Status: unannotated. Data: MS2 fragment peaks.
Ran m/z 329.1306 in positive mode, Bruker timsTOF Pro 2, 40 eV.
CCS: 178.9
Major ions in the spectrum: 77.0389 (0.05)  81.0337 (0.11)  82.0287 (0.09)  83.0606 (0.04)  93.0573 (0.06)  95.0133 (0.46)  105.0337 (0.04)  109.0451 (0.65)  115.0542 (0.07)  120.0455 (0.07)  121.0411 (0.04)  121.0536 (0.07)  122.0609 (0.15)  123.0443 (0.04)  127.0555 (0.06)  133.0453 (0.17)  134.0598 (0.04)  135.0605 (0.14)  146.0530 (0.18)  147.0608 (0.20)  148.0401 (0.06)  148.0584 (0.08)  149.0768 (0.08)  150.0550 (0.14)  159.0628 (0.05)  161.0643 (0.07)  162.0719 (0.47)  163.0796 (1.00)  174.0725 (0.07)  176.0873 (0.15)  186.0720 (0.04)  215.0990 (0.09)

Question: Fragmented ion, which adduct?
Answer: [M+H]+
Question: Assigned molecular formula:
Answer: C18H17FN2O3
Question: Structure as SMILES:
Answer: OC1CC(c2ccc(F)cc2)N(Cc2cc(-c3ccco3)on2)C1
